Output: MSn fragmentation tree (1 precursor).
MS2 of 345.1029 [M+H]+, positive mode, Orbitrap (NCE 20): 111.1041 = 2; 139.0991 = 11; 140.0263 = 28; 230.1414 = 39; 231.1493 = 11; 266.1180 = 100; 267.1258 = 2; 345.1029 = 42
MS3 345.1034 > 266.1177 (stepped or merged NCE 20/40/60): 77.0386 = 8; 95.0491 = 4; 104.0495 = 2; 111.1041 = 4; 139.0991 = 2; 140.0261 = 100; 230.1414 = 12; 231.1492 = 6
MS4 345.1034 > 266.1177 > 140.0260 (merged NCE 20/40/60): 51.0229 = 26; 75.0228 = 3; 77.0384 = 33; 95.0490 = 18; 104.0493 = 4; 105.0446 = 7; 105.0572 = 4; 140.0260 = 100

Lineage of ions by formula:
C15H22ClN2O3S+ -(CH3O2S)-> C14H19ClN2O+ -(C7H12NO)-> C7H7ClN+
FORMULA	C15H21ClN2O3S
SMILES	c1cccc(Cl)c1N(CC(=O)N1CCC(C)CC1)S(C)(=O)=O
NAME	N-(2-chlorophenyl)-N-[2-(4-methyl-1-piperidinyl)-2-oxoethyl]methanesulfonamide
